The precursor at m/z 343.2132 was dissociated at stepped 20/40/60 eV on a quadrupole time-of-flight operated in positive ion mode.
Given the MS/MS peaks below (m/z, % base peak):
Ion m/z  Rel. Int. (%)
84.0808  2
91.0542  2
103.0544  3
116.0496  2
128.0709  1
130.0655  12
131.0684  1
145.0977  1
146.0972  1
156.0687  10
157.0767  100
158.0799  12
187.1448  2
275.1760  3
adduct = [M+H]+
formula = C19H26N4O2
smiles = [nH]1ccnc1C(NC1CCN(C(=O)OC(C)C)CC1)c1ccccc1
